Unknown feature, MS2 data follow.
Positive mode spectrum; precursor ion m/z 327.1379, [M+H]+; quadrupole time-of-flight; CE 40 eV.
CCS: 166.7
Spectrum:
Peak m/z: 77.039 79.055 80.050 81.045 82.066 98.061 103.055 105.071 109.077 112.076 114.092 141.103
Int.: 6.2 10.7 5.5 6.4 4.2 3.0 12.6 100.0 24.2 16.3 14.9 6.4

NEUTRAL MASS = 326.1300
PRECURSOR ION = C15H23N2O4S+
FRAGMENTS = 114.092 C6H12NO+, 112.076 C6H10NO+, 109.077 C6H9N2+, 105.071 C8H9+, 103.055 C8H7+
FORMULA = C15H22N2O4S
SMILES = CCc1ccccc1S(=O)(=O)N1CCCC1(COC)C(N)=O
